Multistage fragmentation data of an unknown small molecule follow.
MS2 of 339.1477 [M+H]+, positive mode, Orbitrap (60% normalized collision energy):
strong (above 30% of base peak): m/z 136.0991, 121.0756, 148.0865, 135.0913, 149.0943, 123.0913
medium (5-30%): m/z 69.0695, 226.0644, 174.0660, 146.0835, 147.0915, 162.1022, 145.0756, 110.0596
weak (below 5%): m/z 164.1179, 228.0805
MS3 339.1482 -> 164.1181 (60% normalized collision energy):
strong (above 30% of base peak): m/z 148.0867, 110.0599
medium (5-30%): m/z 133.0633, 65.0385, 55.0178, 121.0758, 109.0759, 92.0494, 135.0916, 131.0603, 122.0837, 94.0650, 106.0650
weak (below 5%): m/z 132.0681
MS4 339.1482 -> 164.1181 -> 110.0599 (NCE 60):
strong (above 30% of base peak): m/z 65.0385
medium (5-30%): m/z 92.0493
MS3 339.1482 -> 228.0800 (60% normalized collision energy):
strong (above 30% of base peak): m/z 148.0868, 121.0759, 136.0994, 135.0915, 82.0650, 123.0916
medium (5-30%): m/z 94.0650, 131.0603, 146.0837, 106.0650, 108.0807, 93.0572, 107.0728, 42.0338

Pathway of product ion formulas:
C15H23N4O3S+ -(C6H9NO3S)-> C9H14N3+
C15H23N4O3S+ -(C6H9NO)-> C9H14N3O2S+
{"formula": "C15H22N4O3S", "smiles": "Cc1cc2c(cc1NC(=O)NC1CCCC1)N(C)S(=O)(=O)N2C"}
